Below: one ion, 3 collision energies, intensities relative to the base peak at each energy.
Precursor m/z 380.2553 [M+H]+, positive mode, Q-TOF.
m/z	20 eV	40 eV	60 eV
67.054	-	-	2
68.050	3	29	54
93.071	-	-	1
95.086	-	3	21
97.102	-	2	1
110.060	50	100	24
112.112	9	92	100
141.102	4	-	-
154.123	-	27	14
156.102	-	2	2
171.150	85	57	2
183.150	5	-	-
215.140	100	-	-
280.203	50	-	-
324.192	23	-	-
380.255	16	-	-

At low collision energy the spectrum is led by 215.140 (C10H19N2O3+); at high energy, 112.112 (C7H14N+) takes over.
Assigned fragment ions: 324.192 C16H26N3O4+; 280.203 C15H26N3O2+; 215.140 C10H19N2O3+; 171.150 C9H19N2O+; 154.123 C9H16NO+; 112.112 C7H14N+; 110.060 C6H8NO+; 95.086 C7H11+. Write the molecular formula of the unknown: C20H33N3O4. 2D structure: Cc1noc(C)c1CN(C)C(=O)C1(NC(=O)OC(C)(C)C)CCC(C)CC1.
